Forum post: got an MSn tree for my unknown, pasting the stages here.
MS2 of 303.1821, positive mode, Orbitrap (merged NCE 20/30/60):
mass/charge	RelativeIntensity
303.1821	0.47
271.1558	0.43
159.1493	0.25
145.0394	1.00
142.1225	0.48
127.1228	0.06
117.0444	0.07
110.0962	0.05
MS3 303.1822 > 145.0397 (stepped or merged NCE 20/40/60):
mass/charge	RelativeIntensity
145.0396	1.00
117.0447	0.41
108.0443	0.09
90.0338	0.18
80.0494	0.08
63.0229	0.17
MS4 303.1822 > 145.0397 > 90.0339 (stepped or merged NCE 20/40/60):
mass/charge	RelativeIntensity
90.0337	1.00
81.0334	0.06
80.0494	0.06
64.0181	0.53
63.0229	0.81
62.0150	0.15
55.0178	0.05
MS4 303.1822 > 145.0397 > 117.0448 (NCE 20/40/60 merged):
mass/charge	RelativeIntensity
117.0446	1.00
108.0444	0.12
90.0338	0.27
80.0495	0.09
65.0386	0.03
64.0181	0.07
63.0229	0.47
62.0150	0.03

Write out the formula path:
C16H23N4O2+ -(C8H18N2O)-> C8H5N2O+ -(C2HNO)-> C6H4N+
C16H23N4O2+ -(C8H18N2O)-> C8H5N2O+ -(CO)-> C7H5N2+
Adduct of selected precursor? [M+H]+. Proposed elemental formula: C16H22N4O2. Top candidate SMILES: COCC1(CNC(=O)c2c[nH]c3ncccc23)CCNCC1.
